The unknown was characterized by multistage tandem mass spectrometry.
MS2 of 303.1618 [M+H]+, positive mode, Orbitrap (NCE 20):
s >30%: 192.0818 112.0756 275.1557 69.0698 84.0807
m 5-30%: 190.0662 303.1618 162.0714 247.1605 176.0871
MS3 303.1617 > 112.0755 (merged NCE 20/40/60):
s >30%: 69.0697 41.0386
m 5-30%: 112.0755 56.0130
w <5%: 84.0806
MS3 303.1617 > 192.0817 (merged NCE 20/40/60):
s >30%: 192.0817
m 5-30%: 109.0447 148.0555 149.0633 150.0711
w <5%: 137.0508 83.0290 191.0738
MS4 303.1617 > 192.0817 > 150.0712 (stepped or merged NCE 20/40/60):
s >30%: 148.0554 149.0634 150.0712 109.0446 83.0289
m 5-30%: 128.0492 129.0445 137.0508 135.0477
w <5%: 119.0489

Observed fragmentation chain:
C16H20FN4O+ -(C10H10FN3)-> C6H10NO+
{"formula": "C16H19FN4O", "name": "(1-(3-fluoro-2-methylphenyl)-5-methyl-1H-1,2,3-triazol-4-yl)(piperidin-1-yl)methanone", "smiles": "Cc1c(F)cccc1-n1nnc(C(=O)N2CCCCC2)c1C"}
